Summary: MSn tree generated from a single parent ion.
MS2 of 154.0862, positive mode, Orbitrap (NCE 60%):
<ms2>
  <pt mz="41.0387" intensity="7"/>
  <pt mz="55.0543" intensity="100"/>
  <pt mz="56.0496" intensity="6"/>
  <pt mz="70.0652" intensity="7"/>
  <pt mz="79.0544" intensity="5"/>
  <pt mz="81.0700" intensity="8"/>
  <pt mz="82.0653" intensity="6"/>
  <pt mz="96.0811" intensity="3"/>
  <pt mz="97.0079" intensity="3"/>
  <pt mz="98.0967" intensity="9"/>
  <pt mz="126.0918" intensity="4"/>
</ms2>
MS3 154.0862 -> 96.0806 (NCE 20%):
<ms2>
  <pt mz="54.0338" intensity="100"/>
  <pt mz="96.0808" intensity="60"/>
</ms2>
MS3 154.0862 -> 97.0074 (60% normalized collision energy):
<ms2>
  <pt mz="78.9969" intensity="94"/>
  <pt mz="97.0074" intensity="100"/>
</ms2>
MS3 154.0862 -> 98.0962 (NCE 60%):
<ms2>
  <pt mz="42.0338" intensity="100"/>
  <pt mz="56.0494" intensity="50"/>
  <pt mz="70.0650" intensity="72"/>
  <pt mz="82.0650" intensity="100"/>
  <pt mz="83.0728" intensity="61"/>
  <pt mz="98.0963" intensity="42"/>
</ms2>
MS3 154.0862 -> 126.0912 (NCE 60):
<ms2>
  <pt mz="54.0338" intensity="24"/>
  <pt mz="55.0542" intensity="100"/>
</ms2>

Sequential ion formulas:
C8H12NO2+ -(C2H2O2)-> C6H10N+
C8H12NO2+ -(H11NO2)-> C8H+
C8H12NO2+ -(C2O2)-> C6H12N+
C8H12NO2+ -(CO)-> C7H12NO+
Adduct	[M+H-H2O]+
Formula	C8H13NO3
Smiles	O=C(O)CC1CCCCNC1=O
Name	2-(2-oxoazepan-3-yl)acetic acid
